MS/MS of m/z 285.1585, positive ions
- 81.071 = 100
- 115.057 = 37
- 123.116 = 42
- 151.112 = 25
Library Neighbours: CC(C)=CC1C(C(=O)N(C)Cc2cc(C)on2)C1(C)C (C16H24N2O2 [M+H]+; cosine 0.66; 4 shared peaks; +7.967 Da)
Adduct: [M+Na]+
Formula: C15H22N2O2
Fragments: 151.112 C10H15O+; 123.116 C9H15+; 81.071 C6H9+
Smiles: CC(C)=CC1C(C(=O)NCc2cc(C)on2)C1(C)C
Instrument: Bruker timsTOF Pro 2
Collision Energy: 40 eV
